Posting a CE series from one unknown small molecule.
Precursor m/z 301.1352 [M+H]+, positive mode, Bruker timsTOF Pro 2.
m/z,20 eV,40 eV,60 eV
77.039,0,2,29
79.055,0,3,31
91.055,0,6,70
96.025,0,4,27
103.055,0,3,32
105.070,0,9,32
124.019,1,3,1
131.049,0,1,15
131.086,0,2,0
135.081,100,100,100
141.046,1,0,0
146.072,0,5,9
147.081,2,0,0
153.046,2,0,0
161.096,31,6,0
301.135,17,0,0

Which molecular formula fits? C17H17FN2O2. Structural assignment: COc1ccc2c(c1)N(C(=O)c1ncccc1F)CCCC2.
